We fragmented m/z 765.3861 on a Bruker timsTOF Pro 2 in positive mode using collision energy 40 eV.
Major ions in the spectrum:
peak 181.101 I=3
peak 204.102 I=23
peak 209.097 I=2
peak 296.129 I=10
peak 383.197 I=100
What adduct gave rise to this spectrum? [2M+H]+
Molecular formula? C22H26N2O4
Q: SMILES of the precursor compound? O=C(O)CN(CCc1ccccc1)C(=O)c1ccc(CN2CCOCC2)cc1
